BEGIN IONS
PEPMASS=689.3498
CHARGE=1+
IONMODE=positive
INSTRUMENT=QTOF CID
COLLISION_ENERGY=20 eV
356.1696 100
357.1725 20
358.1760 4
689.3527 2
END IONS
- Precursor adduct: [2M+Na]+
- MONOISOTOPIC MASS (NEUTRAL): 333.1801
- Composition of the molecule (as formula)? C16H23N5O3
- Peak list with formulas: 356.1696 C16H23N5NaO3+
